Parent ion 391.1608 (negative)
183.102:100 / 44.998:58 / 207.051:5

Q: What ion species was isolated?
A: [M+HCOO]-
Q: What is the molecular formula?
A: C16H26O8
Q: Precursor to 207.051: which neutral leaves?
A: C10H16O3
Q: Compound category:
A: Prenol lipids / Terpene glycosides
Q: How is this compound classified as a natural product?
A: Terpenoids; Monoterpenoids
Q: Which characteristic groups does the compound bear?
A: ester; alcohol; glycoside
Q: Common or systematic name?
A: [(2S,3R,4S,5S,6R)-3,4,5-trihydroxy-6-(hydroxymethyl)oxan-2-yl] (2E,6E)-8-hydroxy-2,6-dimethylocta-2,6-dienoate
Q: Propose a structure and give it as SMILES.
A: CC(=CCO)CCC=C(C)C(=O)OC1OC(CO)C(O)C(O)C1O
Q: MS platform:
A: Orbitrap ID-X
Q: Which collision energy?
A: NCE 20
